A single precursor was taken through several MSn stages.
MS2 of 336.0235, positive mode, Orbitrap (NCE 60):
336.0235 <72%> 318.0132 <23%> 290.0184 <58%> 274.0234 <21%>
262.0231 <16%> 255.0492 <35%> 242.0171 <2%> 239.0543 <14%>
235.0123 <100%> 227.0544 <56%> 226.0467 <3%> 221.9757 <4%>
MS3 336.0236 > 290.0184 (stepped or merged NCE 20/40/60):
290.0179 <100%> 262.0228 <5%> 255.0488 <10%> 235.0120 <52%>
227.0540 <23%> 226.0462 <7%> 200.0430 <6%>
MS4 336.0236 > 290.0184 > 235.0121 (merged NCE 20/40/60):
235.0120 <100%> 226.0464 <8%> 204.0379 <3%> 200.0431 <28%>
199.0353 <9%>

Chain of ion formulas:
C16H9ClF2NO3+ -(CH2O2)-> C15H7ClF2NO+ -(C2HNO)-> C13H6ClF2+
ADDUCT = [M+H]+
FORMULA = C16H8ClF2NO3
SMILES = O=C(O)c1cn(-c2ccc(F)cc2)c2cc(Cl)c(F)cc2c1=O
